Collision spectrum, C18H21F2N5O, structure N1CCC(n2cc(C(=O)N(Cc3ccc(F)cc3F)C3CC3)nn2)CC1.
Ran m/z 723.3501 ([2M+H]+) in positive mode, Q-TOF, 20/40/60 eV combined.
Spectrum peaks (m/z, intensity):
[
m/z: 362.179; height: 1.000
m/z: 84.081; height: 0.082
m/z: 110.095; height: 0.022
]
CCS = 268.4
